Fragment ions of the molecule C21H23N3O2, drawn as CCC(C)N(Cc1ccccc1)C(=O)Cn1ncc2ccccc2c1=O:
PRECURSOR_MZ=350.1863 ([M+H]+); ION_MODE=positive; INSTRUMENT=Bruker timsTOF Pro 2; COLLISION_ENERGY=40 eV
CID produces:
Strong (> 30 %)	159.056
Medium (5–30 %)	132.045	91.055
Weak (≤ 5 %)	187.051
Ion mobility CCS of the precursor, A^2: 183.1
